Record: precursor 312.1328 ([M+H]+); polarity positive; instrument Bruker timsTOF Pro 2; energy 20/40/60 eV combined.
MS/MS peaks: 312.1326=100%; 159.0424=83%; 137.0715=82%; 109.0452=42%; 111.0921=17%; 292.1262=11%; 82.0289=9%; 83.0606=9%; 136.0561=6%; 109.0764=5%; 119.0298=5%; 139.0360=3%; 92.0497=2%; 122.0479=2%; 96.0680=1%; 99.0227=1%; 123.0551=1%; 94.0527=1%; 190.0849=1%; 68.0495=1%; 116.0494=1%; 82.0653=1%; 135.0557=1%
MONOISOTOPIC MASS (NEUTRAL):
311.1245
Major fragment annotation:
292.1262 C15H16F2N3O+; 159.0424 C8H6F3+; 137.0715 C7H9N2O+; 136.0561 C8H7FN+; 111.0921 C6H11N2+; 109.0764 C6H9N2+; 109.0452 C7H6F+; 83.0606 C4H7N2+
What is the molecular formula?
C15H16F3N3O
Proposed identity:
3-ethyl-1-methyl-N-{[2-(trifluoromethyl)phenyl]methyl}-1H-pyrazole-4-carboxamide
Structure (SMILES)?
CCc1nn(C)cc1C(=O)NCc1ccccc1C(F)(F)F
